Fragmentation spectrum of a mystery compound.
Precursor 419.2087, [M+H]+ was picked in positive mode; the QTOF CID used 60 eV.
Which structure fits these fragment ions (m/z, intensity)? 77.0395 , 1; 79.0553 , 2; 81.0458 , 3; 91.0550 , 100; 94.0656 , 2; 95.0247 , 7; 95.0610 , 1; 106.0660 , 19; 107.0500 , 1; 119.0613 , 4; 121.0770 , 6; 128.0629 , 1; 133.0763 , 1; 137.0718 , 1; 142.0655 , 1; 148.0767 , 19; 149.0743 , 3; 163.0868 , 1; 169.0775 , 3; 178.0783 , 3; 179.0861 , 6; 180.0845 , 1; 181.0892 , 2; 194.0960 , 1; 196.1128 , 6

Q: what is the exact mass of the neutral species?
418.2005
What's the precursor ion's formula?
C24H27N4O3+
Which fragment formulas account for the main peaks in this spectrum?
196.1128 C14H14N+, 148.0767 C9H10NO+, 106.0660 C7H8N+, 95.0247 C4H3N2O+, 91.0550 C7H7+
What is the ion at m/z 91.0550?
C7H7+
Going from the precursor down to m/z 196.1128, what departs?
C10H13N3O3
Are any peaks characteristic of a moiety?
91.0550 = benzyl/tropylium
Based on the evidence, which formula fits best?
C24H26N4O3
Determine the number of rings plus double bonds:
14
Which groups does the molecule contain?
amide, benzene ring, pyrazole
Write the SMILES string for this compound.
CC(=O)Nc1cccc(CNC(=O)C2CCOC2c2ccnn2Cc2ccccc2)c1
